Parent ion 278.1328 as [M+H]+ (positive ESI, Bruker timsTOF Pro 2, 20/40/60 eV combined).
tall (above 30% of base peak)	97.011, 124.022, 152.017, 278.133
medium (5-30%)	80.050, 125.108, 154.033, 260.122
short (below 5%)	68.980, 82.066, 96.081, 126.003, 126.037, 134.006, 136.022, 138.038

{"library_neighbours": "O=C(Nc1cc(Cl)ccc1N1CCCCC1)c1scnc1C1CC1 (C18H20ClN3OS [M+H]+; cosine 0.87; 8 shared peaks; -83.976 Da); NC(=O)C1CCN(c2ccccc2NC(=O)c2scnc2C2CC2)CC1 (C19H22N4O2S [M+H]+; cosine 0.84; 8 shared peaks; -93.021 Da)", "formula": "C14H19N3OS", "fragments": "154.033 C7H8NOS+; 152.017 C7H6NOS+; 125.108 C7H13N2+; 124.022 C6H6NS+; 80.050 C5H6N+", "rdbe": "7", "smiles": "c1(C2CC2)scnc1C(=O)N1CC2CNCC2(C)C1"}
